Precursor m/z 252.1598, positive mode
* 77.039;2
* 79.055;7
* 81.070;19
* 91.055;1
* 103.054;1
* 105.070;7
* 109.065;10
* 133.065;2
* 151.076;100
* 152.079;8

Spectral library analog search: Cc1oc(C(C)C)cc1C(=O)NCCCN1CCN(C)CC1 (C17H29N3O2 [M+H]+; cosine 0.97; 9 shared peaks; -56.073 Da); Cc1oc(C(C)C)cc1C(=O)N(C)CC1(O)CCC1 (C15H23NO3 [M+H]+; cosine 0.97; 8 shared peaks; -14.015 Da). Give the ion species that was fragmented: [M+H]+. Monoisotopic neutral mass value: 251.1521. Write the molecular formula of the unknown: C14H21NO3. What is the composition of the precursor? C14H22NO3+. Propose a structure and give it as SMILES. Cc1oc(C(C)C)cc1C(=O)NCC1CCCO1. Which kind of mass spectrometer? Bruker timsTOF Pro 2. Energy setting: 40 eV. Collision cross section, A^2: 163.6.
